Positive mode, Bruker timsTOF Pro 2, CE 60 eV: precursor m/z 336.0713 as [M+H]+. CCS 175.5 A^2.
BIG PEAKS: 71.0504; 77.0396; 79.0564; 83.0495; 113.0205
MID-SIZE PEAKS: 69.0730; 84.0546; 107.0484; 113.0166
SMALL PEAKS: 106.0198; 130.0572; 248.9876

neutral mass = 335.0639
formula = C13H15F2NO5S
rdbe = 6
name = 2-[4-(3,4-difluorobenzenesulfonamido)oxan-4-yl]acetic acid
smiles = O=C(O)CC1(NS(=O)(=O)c2ccc(F)c(F)c2)CCOCC1
